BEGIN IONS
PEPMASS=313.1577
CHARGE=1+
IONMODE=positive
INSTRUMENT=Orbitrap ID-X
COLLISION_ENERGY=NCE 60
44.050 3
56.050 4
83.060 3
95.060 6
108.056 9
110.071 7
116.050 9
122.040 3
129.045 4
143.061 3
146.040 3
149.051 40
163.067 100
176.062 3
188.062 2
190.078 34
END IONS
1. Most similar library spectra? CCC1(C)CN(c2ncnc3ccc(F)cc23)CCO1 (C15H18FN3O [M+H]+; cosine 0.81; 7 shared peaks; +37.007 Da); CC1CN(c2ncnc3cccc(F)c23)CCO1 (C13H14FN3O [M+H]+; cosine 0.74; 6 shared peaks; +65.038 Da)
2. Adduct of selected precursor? [M+H]+
3. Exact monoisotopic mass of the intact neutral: 312.1499
4. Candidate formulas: C16H17FN6 (+1.8 ppm), C8H24N8OS2 (-3.3 ppm), C8H21FN8O2S (+3.9 ppm); 19 CHNOPSFCl formulas within 5 ppm
5. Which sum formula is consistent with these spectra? C16H17FN6
6. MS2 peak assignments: 190.078 C10H9FN3+; 149.051 C8H6FN2+; 110.071 C5H8N3+; 108.056 C5H6N3+; 95.060 C5H7N2+
7. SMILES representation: Cn1cc(N2CCN(c3ncnc4c(F)cccc34)CC2)cn1
8. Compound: 8-fluoro-4-[4-(1-methyl-1H-pyrazol-4-yl)piperazin-1-yl]quinazoline
